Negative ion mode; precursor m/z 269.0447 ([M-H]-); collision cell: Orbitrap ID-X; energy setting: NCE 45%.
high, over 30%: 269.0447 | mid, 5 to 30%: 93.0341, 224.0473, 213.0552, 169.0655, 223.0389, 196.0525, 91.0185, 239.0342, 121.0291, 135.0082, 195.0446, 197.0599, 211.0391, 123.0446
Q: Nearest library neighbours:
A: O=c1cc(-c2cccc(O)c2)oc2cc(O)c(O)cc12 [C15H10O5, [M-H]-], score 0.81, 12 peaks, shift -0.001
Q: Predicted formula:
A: C15H10O5
Q: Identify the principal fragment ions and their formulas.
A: 224.0473 C14H8O3-; 223.0389 C14H7O3-; 93.0341 C6H5O-; 91.0185 C6H3O-
Q: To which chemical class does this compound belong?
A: Flavonoids / Flavones
Q: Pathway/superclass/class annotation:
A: Shikimates and Phenylpropanoids > Flavonoids
Q: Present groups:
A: phenol; benzene ring
Q: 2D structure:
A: O=c1c(O)c(-c2ccc(O)cc2)oc2cc(O)ccc12
Q: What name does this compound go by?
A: 3,7,4'-Trihydroxyflavone
